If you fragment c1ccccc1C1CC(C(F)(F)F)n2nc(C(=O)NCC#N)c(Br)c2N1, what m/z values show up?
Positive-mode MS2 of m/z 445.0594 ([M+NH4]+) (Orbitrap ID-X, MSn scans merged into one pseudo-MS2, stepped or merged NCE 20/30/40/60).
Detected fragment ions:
445.0613 (76), 427.0523 (31), 390.0068 (100), 371.9952 (13, C14H10BrF3N3O+), 293.9884 (20), 116.0493 (23, C8H6N+)
